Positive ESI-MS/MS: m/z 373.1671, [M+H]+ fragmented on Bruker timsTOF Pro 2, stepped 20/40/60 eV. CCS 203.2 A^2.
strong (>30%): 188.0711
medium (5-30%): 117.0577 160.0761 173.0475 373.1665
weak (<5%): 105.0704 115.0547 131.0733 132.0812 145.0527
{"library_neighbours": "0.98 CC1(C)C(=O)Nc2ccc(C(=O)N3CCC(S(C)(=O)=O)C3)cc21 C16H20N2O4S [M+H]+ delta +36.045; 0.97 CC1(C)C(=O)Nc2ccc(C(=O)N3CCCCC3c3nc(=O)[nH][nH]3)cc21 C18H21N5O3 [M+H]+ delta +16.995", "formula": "C22H20N4O2", "smiles": "c1(C(=O)NCc2ncc(-c3ccccc3)cn2)ccc2c(c1)C(C)(C)C(=O)N2"}
